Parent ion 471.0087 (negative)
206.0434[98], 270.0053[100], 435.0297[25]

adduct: [M+Cl]-
formula: C19H17FN2O3S3
smiles: CSc1cccc(NC(=O)c2sccc2S(=O)(=O)N(C)c2ccc(F)cc2)c1
instrument: Orbitrap ID-X
collision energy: NCE 20%
